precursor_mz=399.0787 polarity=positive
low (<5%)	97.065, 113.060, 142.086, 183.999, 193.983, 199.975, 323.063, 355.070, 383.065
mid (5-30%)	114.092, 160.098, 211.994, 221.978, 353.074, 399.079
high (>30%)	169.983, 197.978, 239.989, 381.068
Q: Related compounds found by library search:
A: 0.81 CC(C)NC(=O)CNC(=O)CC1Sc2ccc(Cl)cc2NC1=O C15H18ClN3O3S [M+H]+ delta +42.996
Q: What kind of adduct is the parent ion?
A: [M+H]+
Q: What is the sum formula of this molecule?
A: C17H19ClN2O5S
Q: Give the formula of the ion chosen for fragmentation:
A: C17H20ClN2O5S+
Q: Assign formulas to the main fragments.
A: 381.068 C17H18ClN2O4S+; 239.989 C10H7ClNO2S+; 197.978 C8H5ClNOS+
Q: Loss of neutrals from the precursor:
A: H2O (water) to 381.068
Q: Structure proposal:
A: O=C(CC1Sc2ccc(Cl)cc2NC1=O)NCC1(C(=O)O)CCOCC1
Q: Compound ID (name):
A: 4-{[2-(6-chloro-3-oxo-3,4-dihydro-2H-1,4-benzothiazin-2-yl)acetamido]methyl}oxane-4-carboxylic acid
Q: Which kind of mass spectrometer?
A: Bruker timsTOF Pro 2
Q: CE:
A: stepped 20/40/60 eV
Q: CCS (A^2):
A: 194.6
